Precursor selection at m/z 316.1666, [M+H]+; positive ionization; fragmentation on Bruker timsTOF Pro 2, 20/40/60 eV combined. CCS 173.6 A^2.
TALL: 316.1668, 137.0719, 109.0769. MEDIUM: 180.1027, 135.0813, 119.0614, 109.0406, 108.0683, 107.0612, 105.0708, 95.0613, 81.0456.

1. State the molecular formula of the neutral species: C17H21N3O3
2. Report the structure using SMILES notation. Cc1ccc(OCC(=O)NC2(c3ncc[nH]3)CCOC2)cc1C
